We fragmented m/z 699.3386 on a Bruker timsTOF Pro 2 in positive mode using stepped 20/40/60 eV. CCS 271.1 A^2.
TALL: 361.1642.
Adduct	[2M+Na]+
Neutral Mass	338.1743
Formula	C19H22N4O2
Fragments	361.1642 C19H22N4NaO2+
